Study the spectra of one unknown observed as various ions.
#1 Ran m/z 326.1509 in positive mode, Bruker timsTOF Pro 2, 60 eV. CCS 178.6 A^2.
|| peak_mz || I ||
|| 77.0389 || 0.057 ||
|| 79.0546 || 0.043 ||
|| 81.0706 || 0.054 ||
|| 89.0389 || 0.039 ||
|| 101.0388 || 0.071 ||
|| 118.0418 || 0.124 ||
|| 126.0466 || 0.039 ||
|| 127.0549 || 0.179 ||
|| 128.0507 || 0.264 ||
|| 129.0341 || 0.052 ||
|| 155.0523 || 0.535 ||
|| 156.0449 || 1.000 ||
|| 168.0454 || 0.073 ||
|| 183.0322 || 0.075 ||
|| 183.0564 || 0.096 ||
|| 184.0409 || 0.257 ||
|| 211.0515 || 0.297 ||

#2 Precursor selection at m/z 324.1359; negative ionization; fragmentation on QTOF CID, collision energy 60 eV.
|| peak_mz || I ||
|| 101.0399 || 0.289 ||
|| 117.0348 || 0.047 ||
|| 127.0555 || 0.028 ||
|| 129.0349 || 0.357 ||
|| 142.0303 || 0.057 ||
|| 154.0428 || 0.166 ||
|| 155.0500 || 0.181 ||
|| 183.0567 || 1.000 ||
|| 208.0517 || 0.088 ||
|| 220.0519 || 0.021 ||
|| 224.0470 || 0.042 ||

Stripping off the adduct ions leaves 325.1436 from 326.1509 as [M+H]+; 325.1432 from 324.1359 as [M-H]-.
Q: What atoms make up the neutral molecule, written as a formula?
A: C18H19N3O3
Q: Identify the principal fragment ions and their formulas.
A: from the [M-H]- precursor, 224.0470 C12H6N3O2-, 208.0517 C12H6N3O-, 183.0567 C11H7N2O-, 117.0348 C8H5O-, 101.0399 C8H5-
Q: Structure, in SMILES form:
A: O=C(NCC1(CO)CCC1)c1c[nH]nc1-c1cc2ccccc2o1
